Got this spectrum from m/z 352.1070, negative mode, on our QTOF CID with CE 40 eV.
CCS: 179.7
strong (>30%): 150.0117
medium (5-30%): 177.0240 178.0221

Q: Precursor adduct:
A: [M+HCOO]-
Q: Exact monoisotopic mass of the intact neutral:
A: 307.1088
Q: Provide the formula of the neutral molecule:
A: C15H18ClN3O2
Q: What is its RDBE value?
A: 8
Q: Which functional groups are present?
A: amide; alcohol; tertiary amine; nitrile; benzene ring; piperidine; aryl chloride
Q: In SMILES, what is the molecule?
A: C1(O)(CC(N)=O)CCCN(Cc2ccc(Cl)cc2C#N)C1
Q: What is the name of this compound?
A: 2-{1-[(4-chloro-2-cyanophenyl)methyl]-3-hydroxypiperidin-3-yl}acetamide
